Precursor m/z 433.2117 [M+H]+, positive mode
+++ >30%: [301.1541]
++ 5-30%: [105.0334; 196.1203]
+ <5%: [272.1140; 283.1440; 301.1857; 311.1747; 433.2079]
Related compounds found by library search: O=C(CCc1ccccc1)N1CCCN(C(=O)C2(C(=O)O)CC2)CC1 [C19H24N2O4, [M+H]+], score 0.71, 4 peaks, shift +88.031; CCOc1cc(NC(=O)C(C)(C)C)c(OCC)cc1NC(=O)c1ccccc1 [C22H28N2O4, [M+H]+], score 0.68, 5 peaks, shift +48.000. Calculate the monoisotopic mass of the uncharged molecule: 432.2049. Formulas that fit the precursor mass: C18H38ClFN2O2S2 (-0.7 ppm), C26H28N2O4 (-1.1 ppm), C18H30ClFN6O3 (-1.8 ppm), C23H35ClF2OS (-4.9 ppm); 70 CHNOPSFCl formulas within 5 ppm. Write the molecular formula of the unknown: C26H28N2O4. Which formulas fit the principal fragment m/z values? 301.1541 C17H21N2O3+; 196.1203 C10H16N2O2+; 105.0334 C7H5O+. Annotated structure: CCOc1cc(NC(=O)c2ccccc2)c(OCC)cc1NC(=O)CCc1ccccc1. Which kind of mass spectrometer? Orbitrap ID-X. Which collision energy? 20% (normalized).
